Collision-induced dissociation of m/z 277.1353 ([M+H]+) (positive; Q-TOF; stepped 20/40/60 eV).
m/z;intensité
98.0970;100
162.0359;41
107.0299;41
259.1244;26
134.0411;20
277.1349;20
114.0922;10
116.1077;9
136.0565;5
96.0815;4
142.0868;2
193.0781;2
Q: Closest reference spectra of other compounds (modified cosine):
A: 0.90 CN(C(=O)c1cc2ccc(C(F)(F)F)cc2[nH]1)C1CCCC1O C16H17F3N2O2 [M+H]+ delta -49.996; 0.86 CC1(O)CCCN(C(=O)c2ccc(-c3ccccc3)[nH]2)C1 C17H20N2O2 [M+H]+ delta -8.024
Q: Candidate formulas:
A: C17H21ClO (-0.3 ppm), C10H20F4N2S (-1.1 ppm), C15H17FN2O2 (+2.2 ppm), C13H22FO3P (-3.8 ppm), C12H21ClF4 (+4.5 ppm); 19 CHNOPSFCl formulas within 10 ppm
Q: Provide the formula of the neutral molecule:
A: C15H17FN2O2
Q: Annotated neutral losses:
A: H2O (water) to 259.1244
Q: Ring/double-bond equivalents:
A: 8
Q: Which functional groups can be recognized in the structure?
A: amide, alcohol, benzene ring, indole, aryl fluoride
Q: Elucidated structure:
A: C1(O)CCCC1N(C)C(=O)c1cc2c(F)cccc2[nH]1
